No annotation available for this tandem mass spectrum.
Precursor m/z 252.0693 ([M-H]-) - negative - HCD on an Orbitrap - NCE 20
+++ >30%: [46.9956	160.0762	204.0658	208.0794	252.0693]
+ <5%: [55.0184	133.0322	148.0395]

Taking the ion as [M-H]-, the neutral mass is 252.0693 + 1.0073 = 253.0766 Da.
7 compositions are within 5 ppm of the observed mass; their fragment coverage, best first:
C12H15NO3S -2.7 ppm, 100%
C7H16ClN5OS +0.7 ppm, 77%
C10H17F2NS2 -1.9 ppm, 55%
C6H16N5O2PS +1.4 ppm, 38%
C10H9F2N5O -3.7 ppm, 3%
m/z 208.0794: C11H14NOS- (C12H15NO3S); unassigned (C7H16ClN5OS).
Since C12H15NO3S explains more fragment intensity than any rival, it was chosen (-2.7 ppm, RDBE 6).
Product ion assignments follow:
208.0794 C11H14NOS-, loss of carbon dioxide (CO2)
204.0658 C11H10NO3-, loss of methanethiol (CH4S)
160.0762 C10H10NO-, loss of C2H4O2S
55.0184 C3H3O-, loss of C9H11NO2S
46.9956 CH3S-, loss of C11H11NO3
These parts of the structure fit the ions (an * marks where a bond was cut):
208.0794 *c1ccc(NC(=O)C(C)CSC)cc1
204.0658 *CC(C)C(=O)Nc1ccc(C(=O)O)cc1
160.0762 *CC(C)C(=O)Nc1ccc(*)cc1
55.0184 *C(=O)C(*)C
Answer: C12H15NO3S, CSCC(C)C(=O)Nc1ccc(C(=O)O)cc1
